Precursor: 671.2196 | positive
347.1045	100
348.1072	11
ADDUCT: [2M+Na]+
FORMULA: C15H20N2O4S
PRECURSOR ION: C30H40N4NaO8S2+
INSTRUMENT: Bruker timsTOF Pro 2
COLLISION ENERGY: stepped 20/40/60 eV
CCS: 254.0
